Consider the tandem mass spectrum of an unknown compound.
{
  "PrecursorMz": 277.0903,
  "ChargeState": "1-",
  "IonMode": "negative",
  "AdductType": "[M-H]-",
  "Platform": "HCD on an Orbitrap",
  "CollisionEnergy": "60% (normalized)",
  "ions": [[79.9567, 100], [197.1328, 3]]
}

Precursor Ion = C15H17O3S-
Neutral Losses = O3S (sulfur trioxide) to 197.1328
Formula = C15H18O3S
Rdbe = 7
Class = Sesquiterpenoids
Smiles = Cc1cc(S(=O)(=O)O)c2c(C)ccc(C(C)C)cc1-2
Name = Gualenic acid
